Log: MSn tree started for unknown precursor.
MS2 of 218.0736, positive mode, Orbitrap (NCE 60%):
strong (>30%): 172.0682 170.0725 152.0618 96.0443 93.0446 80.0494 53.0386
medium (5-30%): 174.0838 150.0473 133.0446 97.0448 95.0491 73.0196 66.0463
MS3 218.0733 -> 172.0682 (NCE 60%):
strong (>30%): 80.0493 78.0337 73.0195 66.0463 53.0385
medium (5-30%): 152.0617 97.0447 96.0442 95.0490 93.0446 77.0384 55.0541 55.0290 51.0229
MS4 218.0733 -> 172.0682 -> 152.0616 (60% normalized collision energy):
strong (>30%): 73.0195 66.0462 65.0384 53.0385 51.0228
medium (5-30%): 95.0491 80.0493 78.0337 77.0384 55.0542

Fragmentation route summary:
C8H10F2N3O2+ -(CH2O2)-> C7H8F2N3+ -(FH)-> C7H7FN3+
adduct: [M+H]+
formula: C8H9F2N3O2
smiles: c1(C(F)F)nnc2n1CC(C(=O)O)CC2
